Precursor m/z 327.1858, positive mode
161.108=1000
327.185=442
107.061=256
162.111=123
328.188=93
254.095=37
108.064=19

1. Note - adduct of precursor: [M+H]+
2. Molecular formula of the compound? C15H26N4O2S
3. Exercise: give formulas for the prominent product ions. 254.095 C11H16N3O2S+; 161.108 C10H13N2+; 107.061 C6H7N2+
4. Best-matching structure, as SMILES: CCN(CC)S(=O)(=O)N(C)C1CCN(c2ccccn2)CC1
5. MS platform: Bruker timsTOF Pro 2
6. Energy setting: 20 eV
7. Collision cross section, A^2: 170.6
